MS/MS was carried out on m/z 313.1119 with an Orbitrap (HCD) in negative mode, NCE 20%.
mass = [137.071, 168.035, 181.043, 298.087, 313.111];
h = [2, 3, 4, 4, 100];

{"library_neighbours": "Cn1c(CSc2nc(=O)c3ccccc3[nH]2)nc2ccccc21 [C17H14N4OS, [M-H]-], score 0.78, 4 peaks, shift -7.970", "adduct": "[M-H]-", "candidate_formulas": "C9H15FN10S (+1.9 ppm), C12H23FO6S (-2.4 ppm), C16H18N4OS (-3.0 ppm), C16H24ClO2P (-3.4 ppm), C17H24Cl2O (-4.0 ppm); 23 CHNOPSFCl formulas within 5 ppm", "formula": "C16H18N4OS", "precursor_ion": "C16H17N4OS-", "fragments": "298.087 C15H14N4OS-, 181.043 C8H9N2OS-", "class": "Organoheterocyclic compounds > Benzimidazoles", "groups": "thioether; benzene ring; imidazole; pyrimidine", "smiles": "CCCc1cc(=O)nc(SCc2nc3ccccc3n2C)[nH]1"}
